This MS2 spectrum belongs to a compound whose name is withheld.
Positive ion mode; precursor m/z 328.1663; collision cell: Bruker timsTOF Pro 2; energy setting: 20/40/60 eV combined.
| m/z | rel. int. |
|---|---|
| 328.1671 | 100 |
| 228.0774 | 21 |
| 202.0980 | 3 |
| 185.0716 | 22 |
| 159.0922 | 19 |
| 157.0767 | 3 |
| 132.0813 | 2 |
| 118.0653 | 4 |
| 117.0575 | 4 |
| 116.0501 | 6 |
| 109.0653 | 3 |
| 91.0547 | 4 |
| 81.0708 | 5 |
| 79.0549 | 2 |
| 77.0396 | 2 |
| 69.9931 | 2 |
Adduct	[M+H]+
Formula	C18H21N3O3
Name	rac-(1R,2S)-2-(1-methyl-3-phenyl-1H-pyrazole-5-amido)cyclohexane-1-carboxylic acid
Smiles	Cn1nc(-c2ccccc2)cc1C(=O)NC1CCCCC1C(=O)O
